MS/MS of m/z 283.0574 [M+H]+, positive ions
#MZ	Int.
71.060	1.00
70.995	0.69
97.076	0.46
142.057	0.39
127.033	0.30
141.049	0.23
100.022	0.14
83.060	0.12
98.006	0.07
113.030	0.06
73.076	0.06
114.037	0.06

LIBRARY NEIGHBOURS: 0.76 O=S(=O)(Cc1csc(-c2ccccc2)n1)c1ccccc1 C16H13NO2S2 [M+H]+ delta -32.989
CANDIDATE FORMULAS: C14H9F3O3 (-0.9 ppm), C12H14N2O2S2 (+1.6 ppm), C8H11F5O5 (-9.0 ppm); 55 CHNOPSFCl formulas within 10 ppm
FORMULA: C12H14N2O2S2
GROUPS: sulfone; benzene ring; thiazole
SMILES: S(=O)(=O)(Cc1csc(N(C)C)n1)c1ccccc1
NAME: 4-[(benzenesulfonyl)methyl]-N,N-dimethyl-1,3-thiazol-2-amine
INSTRUMENT: Bruker timsTOF Pro 2
COLLISION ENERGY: 60 eV
CCS: 158.6
